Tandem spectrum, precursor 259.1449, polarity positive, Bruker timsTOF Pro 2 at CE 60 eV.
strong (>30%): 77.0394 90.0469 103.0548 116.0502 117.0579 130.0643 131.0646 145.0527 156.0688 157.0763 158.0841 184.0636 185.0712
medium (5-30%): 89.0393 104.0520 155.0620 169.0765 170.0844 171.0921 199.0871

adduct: [M+H]+
formula: C15H18N2O2
rdbe: 8
smiles: COc1cccc2c(N3CCOC(C)C3)nccc12
